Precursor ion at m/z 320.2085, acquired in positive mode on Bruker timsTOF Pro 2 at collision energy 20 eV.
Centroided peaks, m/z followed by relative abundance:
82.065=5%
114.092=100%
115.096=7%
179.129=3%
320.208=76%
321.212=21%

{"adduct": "[M+H]+", "formula": "C16H25N5O2", "groups": "amide; methoxy; tertiary amine; piperidine; pyrrolidine", "smiles": "c1ccnnc1NC1CCN(C(=O)C2CC(OC)CN2C)CC1"}
